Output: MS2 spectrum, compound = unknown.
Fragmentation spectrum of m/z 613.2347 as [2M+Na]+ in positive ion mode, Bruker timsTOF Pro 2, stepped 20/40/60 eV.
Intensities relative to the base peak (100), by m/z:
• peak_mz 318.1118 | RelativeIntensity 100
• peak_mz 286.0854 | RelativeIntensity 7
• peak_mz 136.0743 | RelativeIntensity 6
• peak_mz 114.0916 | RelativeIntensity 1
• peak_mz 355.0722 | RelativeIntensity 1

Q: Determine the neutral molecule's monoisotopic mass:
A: 295.1220
Q: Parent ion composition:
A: C30H36F2N2NaO8+
Q: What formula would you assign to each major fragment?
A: 286.0854 C14H14FNNaO3+, 136.0743 C6H11NNaO+
Q: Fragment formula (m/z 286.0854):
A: C14H14FNNaO3+
Q: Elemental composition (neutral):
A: C15H18FNO4
Q: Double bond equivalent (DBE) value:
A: 7
Q: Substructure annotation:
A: carboxylic acid, amide, methoxy, benzene ring, pyrrolidine, aryl fluoride
Q: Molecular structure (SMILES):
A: COCC1(C(=O)O)CCCN1C(=O)c1cccc(F)c1C
